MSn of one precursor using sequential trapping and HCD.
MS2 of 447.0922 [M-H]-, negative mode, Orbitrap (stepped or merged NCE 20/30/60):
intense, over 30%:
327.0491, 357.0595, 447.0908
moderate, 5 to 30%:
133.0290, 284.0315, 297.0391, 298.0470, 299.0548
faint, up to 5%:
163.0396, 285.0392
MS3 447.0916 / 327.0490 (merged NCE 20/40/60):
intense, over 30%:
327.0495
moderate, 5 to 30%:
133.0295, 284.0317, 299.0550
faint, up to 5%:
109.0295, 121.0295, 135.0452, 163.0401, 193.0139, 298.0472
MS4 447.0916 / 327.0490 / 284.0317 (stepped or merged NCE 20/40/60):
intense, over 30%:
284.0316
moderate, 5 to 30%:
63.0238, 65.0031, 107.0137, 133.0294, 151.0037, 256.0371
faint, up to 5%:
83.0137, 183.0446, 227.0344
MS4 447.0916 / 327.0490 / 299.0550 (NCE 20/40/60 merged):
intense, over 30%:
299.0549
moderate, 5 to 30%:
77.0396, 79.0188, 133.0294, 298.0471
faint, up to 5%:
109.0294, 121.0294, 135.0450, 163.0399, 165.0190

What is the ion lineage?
C21H19O11-, minus C4H8O4 gives C17H11O7-, minus C2H3O gives C15H8O6-
C21H19O11-, minus C4H8O4 gives C17H11O7-, minus CO gives C16H11O6-
{"formula": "C21H20O11", "class": "Flavonoid glycosides", "smiles": "O=c1cc(-c2ccc(O)c(O)c2)oc2c(C3OC(CO)C(O)C(O)C3O)c(O)cc(O)c12", "name": "Orientin", "reported_from": "Passiflora incarnata, Vitex polygama, Trollius chinensis, Retama sphaerocarpa and 89 more"}
